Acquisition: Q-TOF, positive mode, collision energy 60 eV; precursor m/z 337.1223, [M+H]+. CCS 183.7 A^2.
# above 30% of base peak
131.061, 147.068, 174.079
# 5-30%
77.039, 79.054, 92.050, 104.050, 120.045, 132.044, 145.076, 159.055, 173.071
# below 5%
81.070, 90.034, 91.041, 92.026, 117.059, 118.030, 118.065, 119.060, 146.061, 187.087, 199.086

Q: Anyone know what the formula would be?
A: C16H20N2O4S
Q: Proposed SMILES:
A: c1cc(NS(=O)(=O)CC2CCCCO2)cc(-c2ncc(C)o2)c1
